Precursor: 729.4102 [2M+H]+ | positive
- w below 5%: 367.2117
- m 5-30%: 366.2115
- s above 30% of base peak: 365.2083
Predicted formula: C20H24N6O
Best-matching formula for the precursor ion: C40H49N12O2+
Q: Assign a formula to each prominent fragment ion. 365.2083 C20H25N6O+
MS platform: Bruker timsTOF Pro 2
Which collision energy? 20 eV
Collision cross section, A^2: 252.9
